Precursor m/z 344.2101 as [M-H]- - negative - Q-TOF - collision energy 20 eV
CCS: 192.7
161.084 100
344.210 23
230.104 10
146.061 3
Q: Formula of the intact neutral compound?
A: C18H27N5O2
Q: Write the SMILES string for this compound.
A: c1(NC(=O)NCCOC2CCCCC2C)cnc2c(c1)c(C)nn2C
